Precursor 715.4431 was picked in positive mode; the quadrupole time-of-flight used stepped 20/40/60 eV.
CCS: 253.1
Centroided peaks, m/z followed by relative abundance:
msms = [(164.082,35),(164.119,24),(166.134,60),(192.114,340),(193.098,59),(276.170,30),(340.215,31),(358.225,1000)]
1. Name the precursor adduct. [2M+H]+
2. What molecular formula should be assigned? C19H27N5O2
3. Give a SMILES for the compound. Cn1cc(C2OCCCC2C(=O)N2CCC(c3ccnn3C)CC2)cn1
